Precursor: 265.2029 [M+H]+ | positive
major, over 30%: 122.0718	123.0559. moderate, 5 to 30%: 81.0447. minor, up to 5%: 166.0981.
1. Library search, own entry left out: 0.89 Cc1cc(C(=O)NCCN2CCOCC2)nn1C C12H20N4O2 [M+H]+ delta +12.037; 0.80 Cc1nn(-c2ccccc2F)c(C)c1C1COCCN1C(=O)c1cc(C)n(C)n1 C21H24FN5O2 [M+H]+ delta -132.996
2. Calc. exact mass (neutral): 264.1950
3. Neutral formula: C14H24N4O
4. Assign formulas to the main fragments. 166.0981 C8H12N3O+, 123.0559 C6H7N2O+, 122.0718 C6H8N3+, 81.0447 C4H5N2+
5. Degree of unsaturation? 5
6. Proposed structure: Cc1cc(C(=O)NCCN2CCCC(C)C2)nn1C
7. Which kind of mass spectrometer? Bruker timsTOF Pro 2
8. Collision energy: 60 eV
9. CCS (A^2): 165.7
